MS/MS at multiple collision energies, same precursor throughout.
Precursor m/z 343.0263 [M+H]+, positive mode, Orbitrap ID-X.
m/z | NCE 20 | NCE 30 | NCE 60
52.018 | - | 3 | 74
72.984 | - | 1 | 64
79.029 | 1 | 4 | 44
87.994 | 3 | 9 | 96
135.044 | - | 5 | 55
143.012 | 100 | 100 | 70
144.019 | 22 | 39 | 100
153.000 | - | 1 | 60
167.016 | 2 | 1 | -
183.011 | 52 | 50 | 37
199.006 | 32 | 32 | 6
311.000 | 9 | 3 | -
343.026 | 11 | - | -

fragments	199.006 C8H7O4S+, 183.011 C8H7O3S+, 135.044 C8H7O2+, 79.029 C4H3N2+
formula	C12H11ClN4O4S
smiles	COC(=O)c1ccccc1S(=O)(=O)NNc1ccc(Cl)nn1
